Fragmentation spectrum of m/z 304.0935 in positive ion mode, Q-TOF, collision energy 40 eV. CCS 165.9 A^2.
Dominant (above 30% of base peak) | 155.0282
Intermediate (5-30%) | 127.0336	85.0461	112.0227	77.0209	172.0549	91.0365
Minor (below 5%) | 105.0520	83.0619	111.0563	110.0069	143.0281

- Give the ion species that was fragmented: [M+H]+
- Candidate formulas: C20H11F2N (+0.9 ppm), C13H19FNO2PS (+1.3 ppm), C12H15F2N3O2S (+3.0 ppm), C15H14FN3OS (+6.8 ppm), C14H16ClF2NO2 (+8.1 ppm); 47 CHNOPSFCl formulas within 10 ppm
- Write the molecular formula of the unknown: C12H15F2N3O2S
- What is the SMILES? Cc1nc(CNC(=O)CC2CC(F)(F)C2)sc1C(N)=O
- Library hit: 2-{[2-(3,3-difluorocyclobutyl)acetamido]methyl}-4-methyl-1,3-thiazole-5-carboxamide
